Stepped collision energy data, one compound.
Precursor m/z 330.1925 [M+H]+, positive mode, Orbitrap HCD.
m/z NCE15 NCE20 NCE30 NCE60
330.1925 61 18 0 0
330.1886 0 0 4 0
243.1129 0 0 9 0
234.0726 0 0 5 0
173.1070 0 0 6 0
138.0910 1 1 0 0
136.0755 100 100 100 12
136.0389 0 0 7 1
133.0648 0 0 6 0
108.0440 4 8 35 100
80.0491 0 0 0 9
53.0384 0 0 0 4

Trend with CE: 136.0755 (C8H10NO+) dominant early, 108.0440 (C6H6NO+) dominant late.
Fragmentation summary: 136.0755 C8H10NO+; 108.0440 C6H6NO+. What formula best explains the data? C17H23N5O2. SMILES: CCOc1ccc(CN2CCC(NC(=O)c3ccnn3C)C2)cn1.
